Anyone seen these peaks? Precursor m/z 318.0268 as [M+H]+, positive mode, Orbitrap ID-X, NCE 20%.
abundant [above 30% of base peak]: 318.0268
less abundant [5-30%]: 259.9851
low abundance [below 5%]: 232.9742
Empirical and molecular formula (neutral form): C11H16BrN3OS
Formula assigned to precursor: C11H17BrN3OS+
Determine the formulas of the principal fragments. 259.9851 C8H11BrN3S+
Top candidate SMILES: CSc1ncc(Br)c(N2CC(C)OC(C)C2)n1
